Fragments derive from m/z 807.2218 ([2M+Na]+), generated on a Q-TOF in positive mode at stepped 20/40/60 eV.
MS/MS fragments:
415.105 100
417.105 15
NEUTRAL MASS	392.1154
FORMULA	C17H20N4O5S
